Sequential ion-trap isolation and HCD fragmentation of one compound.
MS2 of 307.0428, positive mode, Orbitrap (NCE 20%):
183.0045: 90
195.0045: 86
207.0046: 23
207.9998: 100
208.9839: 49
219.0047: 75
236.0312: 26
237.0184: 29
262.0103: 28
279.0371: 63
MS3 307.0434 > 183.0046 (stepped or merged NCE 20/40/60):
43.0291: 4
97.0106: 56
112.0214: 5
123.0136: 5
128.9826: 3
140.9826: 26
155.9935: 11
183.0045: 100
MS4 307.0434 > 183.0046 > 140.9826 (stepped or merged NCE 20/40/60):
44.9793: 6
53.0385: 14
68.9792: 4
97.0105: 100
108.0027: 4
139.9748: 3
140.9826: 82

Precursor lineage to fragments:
C11H11N6OS2+ -(C4H4N4O)-> C7H7N2S2+ -(CH2N2)-> C6H5S2+
Adduct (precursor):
[M+H]+
So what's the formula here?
C11H10N6OS2
Structure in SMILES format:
O=C(CCn1cnnn1)Nc1nc(-c2cccs2)cs1
